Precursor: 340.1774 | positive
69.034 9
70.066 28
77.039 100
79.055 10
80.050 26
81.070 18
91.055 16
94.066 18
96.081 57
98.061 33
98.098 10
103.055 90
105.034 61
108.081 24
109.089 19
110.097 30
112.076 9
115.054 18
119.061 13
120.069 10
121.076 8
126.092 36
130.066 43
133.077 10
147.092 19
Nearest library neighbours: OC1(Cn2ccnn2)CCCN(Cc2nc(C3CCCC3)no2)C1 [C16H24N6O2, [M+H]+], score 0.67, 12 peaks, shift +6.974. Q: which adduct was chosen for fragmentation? [M+H]+. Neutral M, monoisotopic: 339.1695. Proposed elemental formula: C18H21N5O2. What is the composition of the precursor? C18H22N5O2+. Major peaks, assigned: 130.066 C9H8N+, 126.092 C7H12NO+, 110.097 C7H12N+, 98.061 C5H8NO+, 96.081 C6H10N+, 80.050 C5H6N+, 77.039 C6H5+, 70.066 C4H8N+. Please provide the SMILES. C1N(Cc2cc(-c3ccccc3)on2)CCCC1(O)Cn1ccnn1. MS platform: Bruker timsTOF Pro 2. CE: 60 eV. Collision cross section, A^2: 183.9.
